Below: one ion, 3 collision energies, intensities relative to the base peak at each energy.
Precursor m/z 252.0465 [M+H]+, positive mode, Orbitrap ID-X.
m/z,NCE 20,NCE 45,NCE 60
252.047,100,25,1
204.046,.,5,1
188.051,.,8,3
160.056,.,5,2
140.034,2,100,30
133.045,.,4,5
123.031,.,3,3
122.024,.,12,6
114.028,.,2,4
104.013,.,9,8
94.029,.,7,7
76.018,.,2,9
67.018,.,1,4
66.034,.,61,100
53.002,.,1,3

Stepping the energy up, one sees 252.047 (C12H8F2NO3+) lose its lead to 66.034 (C4H4N+).
1. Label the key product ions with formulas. 140.034 C6H6NO3+; 122.024 C6H4NO2+; 66.034 C4H4N+
2. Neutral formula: C12H7F2NO3
3. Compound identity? 2-(2,4-difluorophenoxy)pyridine-4-carboxylic acid
4. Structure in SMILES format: O=C(O)c1ccnc(Oc2ccc(F)cc2F)c1
